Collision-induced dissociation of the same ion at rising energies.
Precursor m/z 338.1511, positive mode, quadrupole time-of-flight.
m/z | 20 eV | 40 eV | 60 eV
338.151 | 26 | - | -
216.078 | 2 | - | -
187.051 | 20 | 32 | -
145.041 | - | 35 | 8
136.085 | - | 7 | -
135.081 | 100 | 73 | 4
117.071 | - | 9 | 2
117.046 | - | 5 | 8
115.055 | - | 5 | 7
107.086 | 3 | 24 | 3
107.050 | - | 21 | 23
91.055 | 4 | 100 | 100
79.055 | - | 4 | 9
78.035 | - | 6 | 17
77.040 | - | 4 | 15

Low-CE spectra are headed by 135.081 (C9H11O+); high-CE spectra are headed by 91.055 (C7H7+).
1. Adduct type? [M+H]+
2. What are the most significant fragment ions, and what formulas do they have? 187.051 C10H7N2O2+, 145.041 C8H5N2O+, 135.081 C9H11O+, 107.086 C8H11+, 107.050 C7H7O+, 91.055 C7H7+, 78.035 C5H4N+, 77.040 C6H5+
3. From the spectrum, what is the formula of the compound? C19H19N3O3
4. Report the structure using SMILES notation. C(C)Oc1ccccc1CNC(=O)c1c(-c2ccccn2)noc1C
